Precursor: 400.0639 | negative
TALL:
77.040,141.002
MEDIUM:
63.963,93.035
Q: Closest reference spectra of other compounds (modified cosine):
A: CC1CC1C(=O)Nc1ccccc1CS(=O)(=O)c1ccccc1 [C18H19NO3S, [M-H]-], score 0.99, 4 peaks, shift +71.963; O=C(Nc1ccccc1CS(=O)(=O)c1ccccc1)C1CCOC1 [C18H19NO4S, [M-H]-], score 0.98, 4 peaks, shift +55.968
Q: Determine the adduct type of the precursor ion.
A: [M-H]-
Q: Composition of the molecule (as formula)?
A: C18H15F4NO3S
Q: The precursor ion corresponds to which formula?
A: C18H14F4NO3S-
Q: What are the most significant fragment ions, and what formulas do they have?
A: 63.963 O2S-
Q: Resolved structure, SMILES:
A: O=C(NC1CC(S(=O)(=O)c2ccccc2)C1)c1ccc(F)c(C(F)(F)F)c1
Q: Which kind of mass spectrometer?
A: Bruker timsTOF Pro 2
Q: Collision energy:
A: 60 eV
Q: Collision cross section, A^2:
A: 191.0
